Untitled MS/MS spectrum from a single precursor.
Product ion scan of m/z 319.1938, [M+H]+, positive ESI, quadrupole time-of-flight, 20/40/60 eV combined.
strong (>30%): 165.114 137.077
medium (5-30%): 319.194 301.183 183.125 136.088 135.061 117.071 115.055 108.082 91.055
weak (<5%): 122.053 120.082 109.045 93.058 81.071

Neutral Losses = H2O (water) to 301.183
Formula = C17H23FN4O
Groups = alcohol; secondary amine; benzene ring; piperidine; aryl fluoride
Smiles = Cc1cc(F)ccc1C(C)n1cc(CC2(O)CCNCC2)nn1
